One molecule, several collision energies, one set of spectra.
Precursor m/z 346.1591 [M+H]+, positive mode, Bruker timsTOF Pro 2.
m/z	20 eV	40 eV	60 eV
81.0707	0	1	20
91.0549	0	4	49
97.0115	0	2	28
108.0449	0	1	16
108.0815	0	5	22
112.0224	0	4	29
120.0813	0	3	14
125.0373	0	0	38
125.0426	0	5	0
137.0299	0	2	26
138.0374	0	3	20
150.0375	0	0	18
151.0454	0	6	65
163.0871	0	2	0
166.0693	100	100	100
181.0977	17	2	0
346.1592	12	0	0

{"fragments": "181.0977 C9H13N2O2+, 166.0693 C9H12NS+, 151.0454 C8H9NS+, 150.0375 C8H8NS+, 138.0374 C7H8NS+, 137.0299 C7H7NS+, 112.0224 C5H6NS+, 108.0449 C6H6NO+", "formula": "C18H23N3O2S", "smiles": "CCN(Cc1nc2c(s1)CC(C)CC2)C(=O)c1cc(OC)ccn1", "name": "N-ethyl-4-methoxy-N-[(6-methyl-4,5,6,7-tetrahydro-1,3-benzothiazol-2-yl)methyl]pyridine-2-carboxamide"}
